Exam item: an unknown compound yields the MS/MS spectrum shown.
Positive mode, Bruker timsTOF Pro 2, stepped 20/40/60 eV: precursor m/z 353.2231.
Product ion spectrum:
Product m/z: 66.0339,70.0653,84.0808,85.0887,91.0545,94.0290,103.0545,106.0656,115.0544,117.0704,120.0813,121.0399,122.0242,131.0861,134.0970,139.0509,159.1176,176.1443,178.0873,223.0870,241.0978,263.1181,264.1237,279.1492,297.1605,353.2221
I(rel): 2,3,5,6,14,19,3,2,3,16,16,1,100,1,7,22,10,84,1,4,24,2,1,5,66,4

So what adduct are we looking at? [M+H]+. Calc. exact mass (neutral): 352.2151. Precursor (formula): C22H29N2O2+. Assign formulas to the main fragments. 297.1605 C18H21N2O2+; 241.0978 C14H13N2O2+; 176.1443 C12H18N+; 139.0509 C6H7N2O2+; 122.0242 C6H4NO2+; 120.0813 C8H10N+; 117.0704 C9H9+; 94.0290 C5H4NO+. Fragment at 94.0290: C5H4NO+. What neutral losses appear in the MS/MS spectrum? C4H8 (butene) to 297.1605. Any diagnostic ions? 91.0545 = benzyl/tropylium. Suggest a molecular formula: C22H28N2O2. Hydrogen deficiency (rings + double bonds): 10. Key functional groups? amide; benzene ring; pyridine. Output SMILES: CC(C)(C)n1cccc(C(=O)NC2(Cc3ccccc3)CC2(C)C)c1=O.
